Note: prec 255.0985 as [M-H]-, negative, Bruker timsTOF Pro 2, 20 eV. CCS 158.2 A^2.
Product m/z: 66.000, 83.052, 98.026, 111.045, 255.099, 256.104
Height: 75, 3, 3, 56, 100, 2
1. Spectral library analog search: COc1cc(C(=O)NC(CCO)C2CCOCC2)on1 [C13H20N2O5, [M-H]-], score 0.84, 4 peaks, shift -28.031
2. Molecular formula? C11H16N2O5
3. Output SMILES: COc1cc(C(=O)NC2(CCO)CCOC2)on1
